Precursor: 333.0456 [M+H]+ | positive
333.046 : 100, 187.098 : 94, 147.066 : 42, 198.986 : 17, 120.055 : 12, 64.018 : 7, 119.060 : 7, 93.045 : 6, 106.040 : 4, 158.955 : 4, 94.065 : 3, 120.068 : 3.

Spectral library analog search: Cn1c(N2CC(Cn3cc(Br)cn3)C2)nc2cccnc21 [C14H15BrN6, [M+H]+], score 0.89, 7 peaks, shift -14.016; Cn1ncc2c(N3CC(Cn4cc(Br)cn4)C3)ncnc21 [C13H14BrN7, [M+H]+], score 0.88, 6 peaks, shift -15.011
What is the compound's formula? C13H13BrN6
Present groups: pyrazole, aryl bromide
What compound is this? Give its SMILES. Brc1cnn(CC2CN(c3nccn4nccc34)C2)c1
MS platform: Orbitrap ID-X, MSn scans merged into one pseudo-MS2
Collision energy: stepped or merged NCE 20/40/45/60
